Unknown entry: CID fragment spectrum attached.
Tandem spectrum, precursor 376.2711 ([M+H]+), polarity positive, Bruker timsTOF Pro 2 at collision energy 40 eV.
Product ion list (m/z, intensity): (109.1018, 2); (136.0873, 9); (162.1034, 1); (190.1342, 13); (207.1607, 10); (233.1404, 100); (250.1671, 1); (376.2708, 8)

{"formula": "C20H33N5O2", "smiles": "CC1(C)CC(NC(=O)NC2CCN(c3cc(C)nc(C)n3)CC2)C(C)(C)O1"}
